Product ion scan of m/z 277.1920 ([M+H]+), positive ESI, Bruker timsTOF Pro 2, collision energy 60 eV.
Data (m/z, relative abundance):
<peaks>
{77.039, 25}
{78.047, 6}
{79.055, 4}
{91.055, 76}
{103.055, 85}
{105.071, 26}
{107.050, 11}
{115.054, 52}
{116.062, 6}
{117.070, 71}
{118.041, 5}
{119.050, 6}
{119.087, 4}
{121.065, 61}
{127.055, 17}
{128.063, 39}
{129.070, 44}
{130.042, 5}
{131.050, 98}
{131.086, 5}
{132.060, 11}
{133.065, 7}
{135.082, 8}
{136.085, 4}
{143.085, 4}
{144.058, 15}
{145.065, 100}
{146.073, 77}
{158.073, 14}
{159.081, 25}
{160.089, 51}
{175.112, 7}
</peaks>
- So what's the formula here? C16H24N2O2
- What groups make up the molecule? amide; methoxy; tertiary amine; benzene ring
- Structure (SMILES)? COc1ccc2c(c1)CCCC2CNC(=O)CN(C)C
